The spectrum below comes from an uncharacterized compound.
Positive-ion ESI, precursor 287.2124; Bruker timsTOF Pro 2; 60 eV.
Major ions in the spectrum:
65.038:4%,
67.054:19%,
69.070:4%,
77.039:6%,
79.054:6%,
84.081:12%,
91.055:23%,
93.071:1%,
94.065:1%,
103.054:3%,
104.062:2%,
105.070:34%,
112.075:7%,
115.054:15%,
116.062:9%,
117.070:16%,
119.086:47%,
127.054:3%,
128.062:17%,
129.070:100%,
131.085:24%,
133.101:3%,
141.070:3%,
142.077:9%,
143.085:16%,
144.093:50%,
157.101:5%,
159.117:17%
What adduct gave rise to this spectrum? [M+H]+. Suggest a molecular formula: C18H26N2O. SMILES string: Cc1ccc(C2CCCN2C(=O)C2CCC(N)C2)cc1C. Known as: 3-[2-(3,4-dimethylphenyl)pyrrolidine-1-carbonyl]cyclopentan-1-amine.
